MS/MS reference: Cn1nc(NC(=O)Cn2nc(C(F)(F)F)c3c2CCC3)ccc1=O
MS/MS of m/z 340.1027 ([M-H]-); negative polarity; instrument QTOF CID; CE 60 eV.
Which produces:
187.0482 2
175.0485 100
161.0327 20
155.0425 90
150.0313 8
149.0515 5
135.0360 48
129.0465 13
127.0357 10
124.0515 15
117.0457 10
117.0405 2
109.0276 41
107.0298 60
106.0406 3
102.0351 5
99.0052 3
90.0342 9
87.0232 4
68.9949 34
